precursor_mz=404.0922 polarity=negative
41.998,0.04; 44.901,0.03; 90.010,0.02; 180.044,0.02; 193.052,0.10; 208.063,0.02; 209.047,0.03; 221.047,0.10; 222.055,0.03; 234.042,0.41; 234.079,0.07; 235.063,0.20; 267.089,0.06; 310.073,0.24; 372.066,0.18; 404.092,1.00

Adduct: [M-H]-
Candidate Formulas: C21H16ClN5O2 (+0.6 ppm), C19H21ClN3O3P (-3.5 ppm), C12H20F4N5O2PS (-4.1 ppm), C19H20NO7P (+4.3 ppm); 91 CHNOPSFCl formulas within 5 ppm
Formula: C21H16ClN5O2
Rdbe: 16
Smiles: COCCn1c(NC(=O)c2ccccc2Cl)c(C#N)c2nc3ccccc3nc21
Instrument: Orbitrap ID-X, MSn scans merged into one pseudo-MS2
Collision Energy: stepped or merged NCE 20/40/45/60
